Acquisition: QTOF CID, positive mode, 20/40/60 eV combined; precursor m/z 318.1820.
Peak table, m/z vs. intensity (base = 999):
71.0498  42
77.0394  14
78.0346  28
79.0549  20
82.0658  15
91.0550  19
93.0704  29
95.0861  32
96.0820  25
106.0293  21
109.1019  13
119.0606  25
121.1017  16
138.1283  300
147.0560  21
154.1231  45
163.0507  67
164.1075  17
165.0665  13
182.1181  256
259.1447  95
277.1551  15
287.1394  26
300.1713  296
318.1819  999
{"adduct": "[M+H]+", "neutral_mass": "317.1739", "formula": "C17H23N3O3", "fragments": "300.1713 C17H22N3O2+, 259.1447 C15H19N2O2+, 182.1181 C10H16NO2+, 163.0507 C8H7N2O2+, 154.1231 C9H16NO+, 138.1283 C9H16N+, 95.0861 C7H11+, 71.0498 C4H7O+", "groups": "amide; pyridine; piperidine", "smiles": "CNC(=O)c1ccc(C(=O)N2CCC(C3CCCO3)CC2)cn1"}
